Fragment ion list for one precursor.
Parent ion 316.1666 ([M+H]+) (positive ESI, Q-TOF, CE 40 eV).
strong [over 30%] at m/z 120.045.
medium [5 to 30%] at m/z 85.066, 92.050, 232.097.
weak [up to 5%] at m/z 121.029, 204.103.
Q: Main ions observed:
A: 120.045 C7H6NO+; 92.050 C6H6N+; 85.066 C5H9O+
Q: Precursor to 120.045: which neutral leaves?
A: C10H16N2O2
Q: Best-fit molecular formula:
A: C17H21N3O3
Q: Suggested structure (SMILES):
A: CC(C)c1noc(-c2ccc(NC(=O)C3CCCCO3)cc2)n1
